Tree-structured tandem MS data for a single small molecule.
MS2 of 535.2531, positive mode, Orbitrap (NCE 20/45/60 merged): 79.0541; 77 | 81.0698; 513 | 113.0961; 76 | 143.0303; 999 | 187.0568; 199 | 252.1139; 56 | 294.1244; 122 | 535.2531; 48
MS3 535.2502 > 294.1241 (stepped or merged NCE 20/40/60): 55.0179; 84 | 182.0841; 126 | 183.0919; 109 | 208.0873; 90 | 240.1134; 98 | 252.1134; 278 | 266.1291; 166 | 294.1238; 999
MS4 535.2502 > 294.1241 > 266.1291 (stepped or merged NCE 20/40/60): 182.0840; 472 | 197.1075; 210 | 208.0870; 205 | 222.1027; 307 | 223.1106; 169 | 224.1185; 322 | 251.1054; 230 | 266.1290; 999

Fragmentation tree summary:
C30H33F2N4O3+ -(C13H17F2NO)-> C17H16N3O2+ -(CO)-> C16H16N3O+
Question: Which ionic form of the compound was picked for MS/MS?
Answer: [M+H]+
Question: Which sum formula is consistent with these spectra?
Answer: C30H32F2N4O3
Question: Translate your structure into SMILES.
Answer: COC1CCC(n2c(C3CCCC(=O)N3c3ccc(F)c(F)c3)nc3cc(-c4c(C)noc4C)ccc32)CC1
Question: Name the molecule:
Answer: Inobrodib
